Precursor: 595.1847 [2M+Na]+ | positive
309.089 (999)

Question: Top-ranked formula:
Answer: C12H18N2O4S
Question: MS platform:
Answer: Bruker timsTOF Pro 2
Question: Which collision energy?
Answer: 20 eV
Question: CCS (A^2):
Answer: 217.3
